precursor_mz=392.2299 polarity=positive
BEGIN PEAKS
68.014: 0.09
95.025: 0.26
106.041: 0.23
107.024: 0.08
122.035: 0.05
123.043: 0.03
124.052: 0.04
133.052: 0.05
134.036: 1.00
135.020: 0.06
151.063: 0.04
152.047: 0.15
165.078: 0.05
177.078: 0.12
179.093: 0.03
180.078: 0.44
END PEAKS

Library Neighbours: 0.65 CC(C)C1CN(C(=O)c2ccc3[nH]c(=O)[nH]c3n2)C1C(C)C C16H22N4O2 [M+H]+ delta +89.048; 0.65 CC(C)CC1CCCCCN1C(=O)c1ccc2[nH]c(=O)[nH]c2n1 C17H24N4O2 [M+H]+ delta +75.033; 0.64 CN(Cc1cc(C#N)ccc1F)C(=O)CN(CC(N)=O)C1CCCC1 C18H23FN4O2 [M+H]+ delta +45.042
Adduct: [M+H]+
Formula: C19H29N5O4
Precursor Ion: C19H30N5O4+
Smiles: CCOC(Cn1ncc(C(=O)N2CCOCC2c2cccn2C)c1N)OCC
Instrument: Bruker timsTOF Pro 2
Collision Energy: 60 eV
Ccs: 195.5
